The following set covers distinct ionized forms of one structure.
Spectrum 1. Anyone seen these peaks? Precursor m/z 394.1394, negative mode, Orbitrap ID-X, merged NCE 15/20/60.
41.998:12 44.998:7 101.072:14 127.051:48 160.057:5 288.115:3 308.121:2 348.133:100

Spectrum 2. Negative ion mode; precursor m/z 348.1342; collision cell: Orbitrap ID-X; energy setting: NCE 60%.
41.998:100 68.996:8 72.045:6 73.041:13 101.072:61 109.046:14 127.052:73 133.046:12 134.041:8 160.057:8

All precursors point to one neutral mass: 349.1412 from 394.1394 as [M+HCOO]-; 349.1415 from 348.1342 as [M-H]-.
{"formula": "C15H19F4N3O2", "fragments": "from the [M+HCOO]- precursor, 348.133 C15H18F4N3O2-, 160.057 C10H7FN-, 127.051 C5H7N2O2-, 101.072 C4H9N2O-, 41.998 CNO-", "smiles": "CCNC(=O)CNC(=O)C(NCC(F)(F)F)c1ccc(F)cc1C"}
